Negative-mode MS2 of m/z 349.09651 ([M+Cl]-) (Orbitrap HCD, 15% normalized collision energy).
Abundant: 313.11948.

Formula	C17H18N2O4
Fragments	313.11948 C17H17N2O4-
Neutral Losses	ClH (hydrogen chloride) to 313.11948
Rdbe	10
Smiles	CC(C)(NC(=O)c1cccc(OCc2cccnc2)c1)C(=O)O
